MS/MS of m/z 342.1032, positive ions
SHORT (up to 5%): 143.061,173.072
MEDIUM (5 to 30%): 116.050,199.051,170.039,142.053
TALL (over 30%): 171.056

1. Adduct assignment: [M+H]+
2. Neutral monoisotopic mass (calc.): 341.0946
3. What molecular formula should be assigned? C16H15N5O2S
4. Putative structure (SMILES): CCCc1nnc(NC(=O)c2nn(-c3ccccc3)ccc2=O)s1
5. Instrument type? Bruker timsTOF Pro 2
6. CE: 40 eV
7. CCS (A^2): 182.2
